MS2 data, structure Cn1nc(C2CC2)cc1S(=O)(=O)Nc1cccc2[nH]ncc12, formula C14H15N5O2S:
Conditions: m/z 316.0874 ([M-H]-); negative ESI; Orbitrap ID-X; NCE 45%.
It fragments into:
# M/Z;Abundance [%]
121.0766;100
54.0344;60
316.0868;55
131.0483;54
185.0383;47
66.0344;17
252.1249;15
165.0664;4
65.0140;3
130.0406;3
115.0297;3
240.1136;3
237.1010;3
236.0933;3
200.0493;3
104.0375;2
